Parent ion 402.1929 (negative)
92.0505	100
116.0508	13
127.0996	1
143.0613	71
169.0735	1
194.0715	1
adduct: [M-H]-
formula: C23H25N5O2
fragments: 143.0613 C9H7N2-, 116.0508 C8H6N-, 92.0505 C6H6N-
smiles: NC(=O)C1CCCN(Cc2ccccc2NC(=O)c2ccn(-c3ccccc3)n2)C1
instrument: Bruker timsTOF Pro 2
collision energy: 60 eV
ccs: 204.6
